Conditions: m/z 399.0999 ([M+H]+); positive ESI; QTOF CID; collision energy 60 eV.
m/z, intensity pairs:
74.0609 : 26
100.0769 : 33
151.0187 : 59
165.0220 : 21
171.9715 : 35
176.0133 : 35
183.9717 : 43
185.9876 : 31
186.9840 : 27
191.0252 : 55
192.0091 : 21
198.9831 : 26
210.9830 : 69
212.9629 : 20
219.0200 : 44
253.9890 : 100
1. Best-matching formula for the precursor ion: C17H21Cl2N4O3+
2. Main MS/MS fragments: 253.9890 C10H6Cl2N3O+, 210.9830 C9H5Cl2N2+, 100.0769 C5H10NO+
3. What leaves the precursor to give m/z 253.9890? C7H15NO2
4. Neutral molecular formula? C17H20Cl2N4O3
5. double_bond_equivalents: 9
6. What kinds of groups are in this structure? urea; benzene ring; morpholine; pyrazole; aryl chloride
7. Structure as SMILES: CCOCC1CN(C(=O)Nc2ccn(-c3ccc(Cl)cc3Cl)n2)CCO1
